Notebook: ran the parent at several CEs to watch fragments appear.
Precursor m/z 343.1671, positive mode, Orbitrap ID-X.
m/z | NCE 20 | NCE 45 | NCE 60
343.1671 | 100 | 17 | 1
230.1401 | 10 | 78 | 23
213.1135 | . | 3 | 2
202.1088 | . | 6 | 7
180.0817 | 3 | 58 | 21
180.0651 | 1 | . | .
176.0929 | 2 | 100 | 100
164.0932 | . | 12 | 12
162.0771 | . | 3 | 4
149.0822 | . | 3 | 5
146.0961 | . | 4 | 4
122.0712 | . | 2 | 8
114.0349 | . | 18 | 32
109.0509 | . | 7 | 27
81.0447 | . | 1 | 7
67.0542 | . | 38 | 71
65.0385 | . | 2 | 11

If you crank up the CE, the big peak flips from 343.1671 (C17H20FN6O+) to 176.0929 (C8H10N5+).
1. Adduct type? [M+H]+
2. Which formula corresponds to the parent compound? C17H19FN6O
3. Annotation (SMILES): Cc1nc2ncnn2c(N2CCC(COc3ccc(F)cn3)C2)c1C
